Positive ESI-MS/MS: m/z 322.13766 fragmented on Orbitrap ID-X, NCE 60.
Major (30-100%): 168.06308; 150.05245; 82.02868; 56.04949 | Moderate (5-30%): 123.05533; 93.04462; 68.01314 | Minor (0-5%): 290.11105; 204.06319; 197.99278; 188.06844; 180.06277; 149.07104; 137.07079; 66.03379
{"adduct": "[M+H]+", "candidate_formulas": "C13H18F3N3O3 (+1.1 ppm), C19H19N3S (+1.3 ppm), C11H23F3NO4P (-4.0 ppm); 22 CHNOPSFCl formulas within 5 ppm", "formula": "C13H18F3N3O3", "groups": "alcohol, methoxy, piperidine, pyrimidine, trifluoromethyl", "smiles": "COCc1nc(OC)cc(N2CCC(O)(C(F)(F)F)CC2)n1"}
